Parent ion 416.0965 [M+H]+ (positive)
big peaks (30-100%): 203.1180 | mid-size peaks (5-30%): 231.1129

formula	C20H22BrN3O2
rdbe	11
groups	amide; benzene ring; pyridine; aryl bromide
smiles	Cc1ccc(NC(=O)C2(NC(=O)c3ccccn3)CCCCC2)cc1Br
instrument	Orbitrap ID-X
collision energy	NCE 20%
